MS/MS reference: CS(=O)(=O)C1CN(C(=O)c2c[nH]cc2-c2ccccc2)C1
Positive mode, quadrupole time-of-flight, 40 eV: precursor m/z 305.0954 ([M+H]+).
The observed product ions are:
tall (above 30% of base peak): m/z 142.0657 [C10H8N+]; 170.0608 [C11H8NO+]
medium (5-30%): m/z 115.0548
CCS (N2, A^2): 170.2
